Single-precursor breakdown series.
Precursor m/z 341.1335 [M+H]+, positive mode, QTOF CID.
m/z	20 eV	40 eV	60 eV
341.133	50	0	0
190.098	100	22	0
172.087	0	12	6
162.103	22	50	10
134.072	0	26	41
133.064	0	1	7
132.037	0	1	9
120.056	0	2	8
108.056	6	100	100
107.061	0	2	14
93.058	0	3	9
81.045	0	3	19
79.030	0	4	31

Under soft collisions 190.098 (C10H12N3O+) leads; under hard collisions 108.056 (C5H6N3+) leads.
Q: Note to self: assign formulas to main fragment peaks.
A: 190.098 C10H12N3O+; 172.087 C10H10N3+; 162.103 C9H12N3+; 134.072 C7H8N3+; 108.056 C5H6N3+; 107.061 C6H7N2+; 79.030 C4H3N2+
Q: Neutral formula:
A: C14H15F3N6O
Q: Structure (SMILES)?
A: O=C(Nc1cc(C(F)(F)F)n[nH]1)C1CCN(c2cnccn2)CC1
Q: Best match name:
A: 1-(pyrazin-2-yl)-N-[3-(trifluoromethyl)-1H-pyrazol-5-yl]piperidine-4-carboxamide
